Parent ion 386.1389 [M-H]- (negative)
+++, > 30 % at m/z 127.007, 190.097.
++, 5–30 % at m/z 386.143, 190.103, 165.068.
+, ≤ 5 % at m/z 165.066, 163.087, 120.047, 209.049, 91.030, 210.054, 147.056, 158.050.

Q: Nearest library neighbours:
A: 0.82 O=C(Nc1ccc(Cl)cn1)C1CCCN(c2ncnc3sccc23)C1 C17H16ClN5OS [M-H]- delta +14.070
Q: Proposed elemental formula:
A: C19H22ClN5O2
Q: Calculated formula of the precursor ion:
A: C19H21ClN5O2-
Q: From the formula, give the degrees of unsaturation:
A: 11
Q: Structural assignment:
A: CN(C)c1ccnc(C(=O)N2CCCC(C(=O)Nc3ccc(Cl)cn3)C2)c1
Q: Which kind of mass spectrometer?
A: Bruker timsTOF Pro 2
Q: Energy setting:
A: 40 eV
Q: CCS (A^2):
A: 191.3
